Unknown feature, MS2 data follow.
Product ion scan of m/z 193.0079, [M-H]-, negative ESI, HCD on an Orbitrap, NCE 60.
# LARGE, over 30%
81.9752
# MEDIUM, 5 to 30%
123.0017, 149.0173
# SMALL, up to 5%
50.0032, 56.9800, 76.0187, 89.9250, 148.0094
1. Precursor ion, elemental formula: C8H5N2O2S-
2. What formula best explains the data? C8H6N2O2S
3. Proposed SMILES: Cc1nsc2ncc(C(=O)O)cc12
4. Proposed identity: 3-methyl-[1,2]thiazolo[5,4-b]pyridine-5-carboxylic acid
